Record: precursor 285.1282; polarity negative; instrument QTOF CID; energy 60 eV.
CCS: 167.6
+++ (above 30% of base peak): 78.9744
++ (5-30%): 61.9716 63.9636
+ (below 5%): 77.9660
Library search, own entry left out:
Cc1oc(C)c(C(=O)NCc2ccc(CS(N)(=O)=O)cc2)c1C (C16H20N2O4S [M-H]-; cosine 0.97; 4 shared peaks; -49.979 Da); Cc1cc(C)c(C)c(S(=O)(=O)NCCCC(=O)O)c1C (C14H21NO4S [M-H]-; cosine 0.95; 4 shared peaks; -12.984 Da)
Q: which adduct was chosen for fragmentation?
[M-H]-
Which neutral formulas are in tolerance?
C13H22N2O3S (+1.3 ppm), C16H18F4 (+3.5 ppm), C8H17F3N6O2 (-3.6 ppm), C7H23N6O2PS (+4.9 ppm), C9H22N2O8 (-7.5 ppm); 29 CHNOPSFCl formulas within 10 ppm
Molecular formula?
C13H22N2O3S
Main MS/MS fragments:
78.9744 HNO2S-; 63.9636 O2S-; 61.9716 NOS-
Inferred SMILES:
NS(=O)(=O)CC1CCCN(C(=O)C2CC2C2CC2)C1
